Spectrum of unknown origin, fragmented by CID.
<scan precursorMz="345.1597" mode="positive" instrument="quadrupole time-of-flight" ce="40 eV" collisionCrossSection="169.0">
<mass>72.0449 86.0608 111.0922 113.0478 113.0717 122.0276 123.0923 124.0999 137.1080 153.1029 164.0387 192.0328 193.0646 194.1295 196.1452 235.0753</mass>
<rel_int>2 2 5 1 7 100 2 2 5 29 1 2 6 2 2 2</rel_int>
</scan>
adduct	[M+H]+
formula	C14H24N4O4S
rdbe	5
groups	amide, sulfonamide, morpholine, pyrazole
smiles	Cc1nn(C)c(C)c1C1COCCN1C(=O)CN(C)S(C)(=O)=O
name	N-methyl-N-{2-oxo-2-[3-(1,3,5-trimethyl-1H-pyrazol-4-yl)morpholin-4-yl]ethyl}methanesulfonamide
